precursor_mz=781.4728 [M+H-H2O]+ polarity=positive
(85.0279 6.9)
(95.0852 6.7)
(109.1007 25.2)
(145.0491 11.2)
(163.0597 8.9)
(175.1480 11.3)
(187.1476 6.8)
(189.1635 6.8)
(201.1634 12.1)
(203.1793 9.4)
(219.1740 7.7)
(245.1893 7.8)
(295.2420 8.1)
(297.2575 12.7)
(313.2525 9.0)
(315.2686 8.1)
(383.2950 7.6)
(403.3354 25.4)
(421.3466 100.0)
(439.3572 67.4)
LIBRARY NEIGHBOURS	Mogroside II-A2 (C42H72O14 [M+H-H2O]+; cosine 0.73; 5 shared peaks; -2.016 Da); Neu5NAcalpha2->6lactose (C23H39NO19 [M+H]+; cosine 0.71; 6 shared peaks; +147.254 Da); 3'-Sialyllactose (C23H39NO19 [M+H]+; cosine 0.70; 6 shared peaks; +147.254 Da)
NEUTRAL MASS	798.4766
FORMULA	C42H70O14
FRAGMENTS	439.3572 C30H47O2+; 421.3466 C30H45O+; 403.3354 C30H43+; 297.2575 C22H33+; 201.1634 C15H21+; 175.1480 C13H19+; 145.0491 C6H9O4+; 109.1007 C8H13+
CLASS	Steroidal glycosides
SMILES	CC(=CCCC(CO)C1CCC2(C)C3CCC4C(C)(C)C(OC5OC(CO)C(O)C(O)C5O)CC(O)C45CC35CCC12C)COC1OC(CO)C(O)C(O)C1O
NAME	(24Z)-26-(Hexopyranosyloxy)-1,21-dihydroxy-9,19-cyclolanost-24-en-3-yl hexopyranoside
INSTRUMENT	Orbitrap ID-X
COLLISION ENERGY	20% (normalized)
